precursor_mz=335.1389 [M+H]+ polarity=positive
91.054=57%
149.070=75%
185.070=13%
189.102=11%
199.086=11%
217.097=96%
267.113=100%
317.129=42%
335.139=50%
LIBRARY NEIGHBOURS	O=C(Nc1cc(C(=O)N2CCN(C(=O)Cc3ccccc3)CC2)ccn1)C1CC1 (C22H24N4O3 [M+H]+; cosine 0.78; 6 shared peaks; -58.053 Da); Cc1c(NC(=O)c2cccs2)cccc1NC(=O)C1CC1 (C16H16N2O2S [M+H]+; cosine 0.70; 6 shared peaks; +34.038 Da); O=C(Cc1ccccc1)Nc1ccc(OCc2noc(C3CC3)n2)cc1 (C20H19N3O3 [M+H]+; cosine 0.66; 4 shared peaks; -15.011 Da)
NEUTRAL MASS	334.1317
FORMULA	C20H18N2O3
FRAGMENTS	317.129 C20H17N2O2+, 267.113 C16H15N2O2+, 217.097 C12H13N2O2+, 149.070 C8H9N2O+, 91.054 C7H7+
NEUTRAL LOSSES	H2O (water) to 317.129
DIAGNOSTIC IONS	91.054 = benzyl/tropylium
GROUPS	amide, benzene ring, furan
SMILES	Cc1ccc(NC(=O)c2ccco2)cc1NC(=O)Cc1ccccc1
INSTRUMENT	Orbitrap ID-X
COLLISION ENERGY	30% (normalized)
